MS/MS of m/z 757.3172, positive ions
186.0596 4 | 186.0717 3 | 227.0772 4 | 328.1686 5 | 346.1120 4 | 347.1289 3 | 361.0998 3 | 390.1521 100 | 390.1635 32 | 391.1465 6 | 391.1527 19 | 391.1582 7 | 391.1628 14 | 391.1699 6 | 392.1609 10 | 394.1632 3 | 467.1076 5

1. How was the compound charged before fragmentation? [2M+Na]+
2. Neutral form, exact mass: 367.1644
3. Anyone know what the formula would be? C19H21N5O3
4. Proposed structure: n1(Cc2cc(C(=O)N(CCC(N)=O)c3cccc(C)c3)no2)cc(C)cn1
5. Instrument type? Bruker timsTOF Pro 2
6. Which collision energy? 40 eV
7. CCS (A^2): 263.4
